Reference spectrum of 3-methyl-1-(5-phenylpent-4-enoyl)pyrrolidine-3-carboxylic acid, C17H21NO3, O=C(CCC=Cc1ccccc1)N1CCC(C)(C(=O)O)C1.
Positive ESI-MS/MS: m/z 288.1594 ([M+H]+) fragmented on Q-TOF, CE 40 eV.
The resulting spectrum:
m/e	Intensity	annotation
82.0660	5.4	C5H8N+
84.0813	88.9	C5H10N+
91.0548	34.0	C7H7+
103.0546	2.5	C8H7+
112.0759	26.7	C6H10NO+
115.0543	29.0	C9H7+
117.0702	100.0	C9H9+
128.0709	4.5	C6H10NO2+
129.0706	3.7	C10H9+
130.0871	19.5	C6H12NO2+
131.0863	19.3	C10H11+
Collision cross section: 172.6
